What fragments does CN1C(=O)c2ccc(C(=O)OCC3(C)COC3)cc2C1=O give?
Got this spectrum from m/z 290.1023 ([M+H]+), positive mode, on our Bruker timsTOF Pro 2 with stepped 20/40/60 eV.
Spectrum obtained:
{74.015, 5} C6H2+
{75.023, 23} C6H3+
{85.065, 9} C5H9O+
{103.018, 67} C7H3O+
{160.040, 17} C9H6NO2+
{188.035, 100} C10H6NO3+
{206.046, 20} C10H8NO4+
{290.103, 27} C15H16NO5+
